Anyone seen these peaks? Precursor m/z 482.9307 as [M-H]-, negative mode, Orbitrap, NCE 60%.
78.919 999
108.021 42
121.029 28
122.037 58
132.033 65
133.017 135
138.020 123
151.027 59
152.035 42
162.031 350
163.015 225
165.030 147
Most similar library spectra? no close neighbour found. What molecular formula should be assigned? C16H14Br2N4O4. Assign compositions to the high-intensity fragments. 165.030 C7H5N2O3-; 163.015 C7H3N2O3-; 162.031 C7H4N3O2-; 133.017 C7H3NO2-; 78.919 Br-. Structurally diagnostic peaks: 78.919 = bromide. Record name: L67. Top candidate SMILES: Cc1c(Br)cc(NCC(=O)NN=Cc2cc([N+](=O)[O-])ccc2O)cc1Br.
